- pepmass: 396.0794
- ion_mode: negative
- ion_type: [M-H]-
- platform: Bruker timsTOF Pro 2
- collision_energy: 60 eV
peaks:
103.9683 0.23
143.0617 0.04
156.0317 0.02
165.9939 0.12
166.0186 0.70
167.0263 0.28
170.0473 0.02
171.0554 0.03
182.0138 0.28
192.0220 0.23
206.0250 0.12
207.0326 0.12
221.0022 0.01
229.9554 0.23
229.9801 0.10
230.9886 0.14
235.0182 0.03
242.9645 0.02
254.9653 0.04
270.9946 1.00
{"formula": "C17H20ClN3O4S", "rdbe": "9", "smiles": "CC1Cc2cc(S(=O)(=O)Nc3nnc(CC4CCCC4)o3)cc(Cl)c2O1"}
